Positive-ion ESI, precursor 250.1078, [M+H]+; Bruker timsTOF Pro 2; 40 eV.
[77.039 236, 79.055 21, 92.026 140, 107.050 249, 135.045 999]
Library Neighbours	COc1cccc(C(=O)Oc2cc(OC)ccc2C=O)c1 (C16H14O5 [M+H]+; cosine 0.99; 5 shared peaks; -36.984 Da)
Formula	C13H15NO4
Fragments	135.045 C8H7O2+; 107.050 C7H7O+; 77.039 C6H5+
Smiles	C1CCC(C(=O)O)N1C(=O)c1ccc(OC)cc1
